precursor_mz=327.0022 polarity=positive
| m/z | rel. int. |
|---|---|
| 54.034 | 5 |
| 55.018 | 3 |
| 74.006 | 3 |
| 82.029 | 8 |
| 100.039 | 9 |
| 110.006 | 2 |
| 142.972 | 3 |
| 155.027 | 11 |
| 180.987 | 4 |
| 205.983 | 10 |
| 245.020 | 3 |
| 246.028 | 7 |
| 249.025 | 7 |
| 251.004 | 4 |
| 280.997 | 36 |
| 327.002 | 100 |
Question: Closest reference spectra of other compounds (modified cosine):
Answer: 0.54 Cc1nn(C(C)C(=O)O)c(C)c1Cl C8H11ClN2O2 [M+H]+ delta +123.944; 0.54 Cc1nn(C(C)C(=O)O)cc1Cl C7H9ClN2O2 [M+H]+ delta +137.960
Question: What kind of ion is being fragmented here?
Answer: [M+H]+
Question: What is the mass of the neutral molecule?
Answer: 325.9950
Question: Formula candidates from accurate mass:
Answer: C13H11ClN2O2S2 (-0.4 ppm), C13H2F4N2O4 (-0.4 ppm), C9H8ClFN2O8 (-1.2 ppm); 56 CHNOPSFCl formulas within 5 ppm
Question: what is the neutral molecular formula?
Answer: C13H11ClN2O2S2
Question: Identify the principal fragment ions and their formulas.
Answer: 280.997 C12H10ClN2S2+, 251.004 C11H8ClN2OS+, 246.028 C12H10N2S2+, 205.983 C10H5ClNS+, 155.027 C6H7N2OS+
Question: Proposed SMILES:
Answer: c1(Cl)ccc(Sc2nc(SC)ncc2CC(=O)O)cc1
Question: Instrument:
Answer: Orbitrap ID-X
Question: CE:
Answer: NCE 20/45/60 merged
